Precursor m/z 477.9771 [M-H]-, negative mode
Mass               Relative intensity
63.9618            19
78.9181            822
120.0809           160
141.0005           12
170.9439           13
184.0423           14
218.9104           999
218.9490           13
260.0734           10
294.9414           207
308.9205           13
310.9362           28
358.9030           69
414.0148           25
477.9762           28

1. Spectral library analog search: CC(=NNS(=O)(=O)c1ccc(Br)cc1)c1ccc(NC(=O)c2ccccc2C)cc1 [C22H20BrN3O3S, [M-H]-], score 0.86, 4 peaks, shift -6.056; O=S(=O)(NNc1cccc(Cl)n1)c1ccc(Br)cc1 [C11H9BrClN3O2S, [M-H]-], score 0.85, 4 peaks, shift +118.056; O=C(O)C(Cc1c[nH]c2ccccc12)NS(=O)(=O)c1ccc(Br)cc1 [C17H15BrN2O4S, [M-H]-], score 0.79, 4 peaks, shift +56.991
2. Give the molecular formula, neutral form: C20H18BrNO4S2
3. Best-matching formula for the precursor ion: C20H17BrNO4S2-
4. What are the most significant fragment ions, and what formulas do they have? 218.9104 C6H4BrO2S-; 120.0809 C8H10N-; 78.9181 Br-
5. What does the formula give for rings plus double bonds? 12
6. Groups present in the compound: sulfone; aniline nitrogen; sulfonamide; benzene ring; aryl bromide
7. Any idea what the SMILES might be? Cc1ccc(NS(=O)(=O)c2cccc(S(=O)(=O)c3ccc(Br)cc3)c2)c(C)c1
8. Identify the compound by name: 3-[(4-bromophenyl)sulfonyl]-N-(2,4-dimethylphenyl)benzenesulfonamide
9. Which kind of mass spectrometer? Orbitrap ID-X
10. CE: NCE 45%
